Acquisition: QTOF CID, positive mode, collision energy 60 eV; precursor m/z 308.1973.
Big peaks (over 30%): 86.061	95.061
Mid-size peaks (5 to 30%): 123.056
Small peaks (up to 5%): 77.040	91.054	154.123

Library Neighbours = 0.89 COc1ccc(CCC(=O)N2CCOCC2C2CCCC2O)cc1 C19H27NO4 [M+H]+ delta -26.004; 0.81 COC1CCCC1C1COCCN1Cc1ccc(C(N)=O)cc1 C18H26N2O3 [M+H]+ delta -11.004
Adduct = [M+H]+
Formula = C16H25N3O3
Fragments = 123.056 C6H7N2O+, 95.061 C5H7N2+, 86.061 C4H8NO+
Rdbe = 6
Groups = amide, methoxy, morpholine, pyrazole
Smiles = COC1CCCC1C1COCCN1C(=O)Cc1cnn(C)c1
